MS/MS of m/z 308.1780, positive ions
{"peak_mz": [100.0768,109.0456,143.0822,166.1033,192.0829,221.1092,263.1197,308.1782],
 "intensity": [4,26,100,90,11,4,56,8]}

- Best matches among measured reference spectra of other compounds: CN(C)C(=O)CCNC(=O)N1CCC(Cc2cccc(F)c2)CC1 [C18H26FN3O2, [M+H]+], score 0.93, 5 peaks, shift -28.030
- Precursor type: [M+H]+
- Possible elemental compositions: C16H22FN3O2 (+3.6 ppm), C19H21N3O (+7.4 ppm), C15H30ClNOS (-9.6 ppm); 19 CHNOPSFCl formulas within 10 ppm
- Neutral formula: C16H22FN3O2
- rdbe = 7
- Functional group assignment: amide; urea; benzene ring; aryl fluoride
- Annotation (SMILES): CN(C)C(=O)CCNC(=O)N(Cc1ccccc1F)C1CC1
- Which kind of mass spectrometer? Bruker timsTOF Pro 2
- Collision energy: 20 eV
- CCS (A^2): 171.2
